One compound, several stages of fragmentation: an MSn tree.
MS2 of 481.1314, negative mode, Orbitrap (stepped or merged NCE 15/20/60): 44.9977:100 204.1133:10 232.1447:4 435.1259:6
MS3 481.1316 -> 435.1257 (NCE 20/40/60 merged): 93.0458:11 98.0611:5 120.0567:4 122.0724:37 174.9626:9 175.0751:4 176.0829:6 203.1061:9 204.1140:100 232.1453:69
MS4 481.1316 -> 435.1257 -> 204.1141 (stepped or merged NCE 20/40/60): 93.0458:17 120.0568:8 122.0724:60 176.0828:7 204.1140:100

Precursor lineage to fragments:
C21H26ClN4O5S- -(CH2O2)-> C20H24ClN4O3S- -(C9H10ClNO2S)-> C11H14N3O-
adduct	[M+HCOO]-
formula	C20H25ClN4O3S
smiles	CCn1c(CNC(=O)C2CCC2)nc2c1CN(S(=O)(=O)c1ccc(Cl)cc1)CC2
